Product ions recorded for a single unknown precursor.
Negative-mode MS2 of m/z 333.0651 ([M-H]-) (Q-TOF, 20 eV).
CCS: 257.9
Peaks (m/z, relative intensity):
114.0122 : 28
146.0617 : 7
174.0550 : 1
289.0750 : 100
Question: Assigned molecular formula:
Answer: C16H15ClN2O4
Question: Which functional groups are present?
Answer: carboxylic acid, amide, benzene ring, aryl chloride
Question: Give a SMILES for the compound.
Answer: Clc1cc(C(=O)NC(C(=O)O)c2ccc3c(c2)CCO3)n(C)c1
